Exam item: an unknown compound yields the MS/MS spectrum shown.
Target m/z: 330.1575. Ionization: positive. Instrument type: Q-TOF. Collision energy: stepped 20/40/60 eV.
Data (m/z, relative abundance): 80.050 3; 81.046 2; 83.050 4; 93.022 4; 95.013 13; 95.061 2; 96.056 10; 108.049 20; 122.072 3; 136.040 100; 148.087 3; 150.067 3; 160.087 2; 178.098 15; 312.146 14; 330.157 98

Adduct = [M+H]+
Fragments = 312.146 C16H18N5O2+; 178.098 C9H12N3O+; 150.067 C7H8N3O+; 136.040 C7H6NO2+; 96.056 C4H6N3+; 95.013 C5H3O2+; 83.050 C5H7O+; 80.050 C5H6N+
Neutral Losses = H2O (water) to 312.146
Formula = C16H19N5O3
Name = 6-methoxy-N-[(3S,4S)-3-[(pyrimidin-4-yl)amino]oxan-4-yl]pyridine-3-carboxamide
Smiles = COc1ccc(C(=O)NC2CCOCC2Nc2ccncn2)cn1
